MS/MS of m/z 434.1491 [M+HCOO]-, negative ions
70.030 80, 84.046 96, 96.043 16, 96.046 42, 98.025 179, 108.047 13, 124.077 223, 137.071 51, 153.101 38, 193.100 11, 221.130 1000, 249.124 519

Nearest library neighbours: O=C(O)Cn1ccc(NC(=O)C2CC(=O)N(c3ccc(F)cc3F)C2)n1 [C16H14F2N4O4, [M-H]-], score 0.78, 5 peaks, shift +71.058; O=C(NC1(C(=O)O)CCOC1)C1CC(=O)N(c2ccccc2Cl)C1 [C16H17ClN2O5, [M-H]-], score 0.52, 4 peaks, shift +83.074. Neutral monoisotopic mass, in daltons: 389.1506. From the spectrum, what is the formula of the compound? C20H24ClN3O3. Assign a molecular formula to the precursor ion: C21H25ClN3O5-. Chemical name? 1-(3-chlorophenyl)-N-(1-cyclopropanecarbonylpiperidin-4-yl)-5-oxopyrrolidine-3-carboxamide. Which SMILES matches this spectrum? O=C(NC1CCN(C(=O)C2CC2)CC1)C1CC(=O)N(c2cccc(Cl)c2)C1. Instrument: Bruker timsTOF Pro 2. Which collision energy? 60 eV. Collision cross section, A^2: 211.5.
